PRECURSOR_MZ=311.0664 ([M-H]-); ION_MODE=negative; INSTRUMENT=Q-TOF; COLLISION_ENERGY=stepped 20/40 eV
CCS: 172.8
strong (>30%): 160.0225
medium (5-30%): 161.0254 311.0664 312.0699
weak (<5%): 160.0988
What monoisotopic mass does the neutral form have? 312.0733
Formula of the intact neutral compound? C17H13FN2OS
Structure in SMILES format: Cc1ccc(F)cc1NC(=O)c1cnc(-c2ccccc2)s1
